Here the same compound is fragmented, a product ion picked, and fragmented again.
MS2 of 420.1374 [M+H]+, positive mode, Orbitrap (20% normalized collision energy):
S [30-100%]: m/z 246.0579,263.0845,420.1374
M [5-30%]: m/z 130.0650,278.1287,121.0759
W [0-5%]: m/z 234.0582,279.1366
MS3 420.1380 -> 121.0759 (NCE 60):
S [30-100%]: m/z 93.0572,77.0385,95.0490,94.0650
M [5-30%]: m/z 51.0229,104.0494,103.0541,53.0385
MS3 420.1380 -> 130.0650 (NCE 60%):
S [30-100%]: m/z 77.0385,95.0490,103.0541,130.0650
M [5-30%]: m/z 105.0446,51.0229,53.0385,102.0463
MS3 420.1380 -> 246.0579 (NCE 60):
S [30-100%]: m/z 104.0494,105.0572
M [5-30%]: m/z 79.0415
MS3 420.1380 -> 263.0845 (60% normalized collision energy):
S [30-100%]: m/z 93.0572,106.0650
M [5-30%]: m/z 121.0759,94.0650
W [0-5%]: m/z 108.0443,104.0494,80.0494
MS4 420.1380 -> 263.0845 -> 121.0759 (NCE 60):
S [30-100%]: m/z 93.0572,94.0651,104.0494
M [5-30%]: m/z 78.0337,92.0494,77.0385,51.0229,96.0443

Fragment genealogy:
C23H22N3O3S+ -(C16H13NO3S)-> C7H9N2+
C23H22N3O3S+ -(C14H14N2O3S)-> C9H8N+
C23H22N3O3S+ -(C10H10N2O)-> C13H12NO2S+
C23H22N3O3S+ -(C10H7NO)-> C13H15N2O2S+ -(C6H6O2S)-> C7H9N2+
Formula	C23H21N3O3S
Smiles	c1cccc(S(=O)(=O)C(CNC(=O)Cc2c[nH]c3ccccc23)c2cccnc2)c1
